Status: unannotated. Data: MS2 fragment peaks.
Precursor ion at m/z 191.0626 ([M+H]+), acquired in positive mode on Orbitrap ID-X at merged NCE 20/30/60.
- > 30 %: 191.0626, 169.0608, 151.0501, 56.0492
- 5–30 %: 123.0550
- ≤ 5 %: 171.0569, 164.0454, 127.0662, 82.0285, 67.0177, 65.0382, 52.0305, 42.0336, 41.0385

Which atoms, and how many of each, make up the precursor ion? C7H9F2N2O2+
Formula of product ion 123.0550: C6H7N2O+
Formula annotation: C7H8F2N2O2
Which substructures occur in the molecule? carboxylic acid; pyrazole
Resolved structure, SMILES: C(=O)(O)c1c(C(F)F)nn(C)c1C
Known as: 1,5-Dimethyl-3-(difluoromethyl)-1H-pyrazole-4-carboxylic acid
